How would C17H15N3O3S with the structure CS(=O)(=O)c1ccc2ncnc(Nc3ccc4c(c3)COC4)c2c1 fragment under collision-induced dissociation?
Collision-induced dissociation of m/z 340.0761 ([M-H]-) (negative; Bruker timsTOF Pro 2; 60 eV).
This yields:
- Big peaks: 232.0873 / 231.0794 / 260.0822 / 230.0724
- Mid-size peaks: 229.0641 / 258.0665
- Small peaks: 205.0778 / 218.0718 / 204.0695 / 248.0812 / 259.0742 / 276.0806
Ion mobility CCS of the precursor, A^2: 185.1
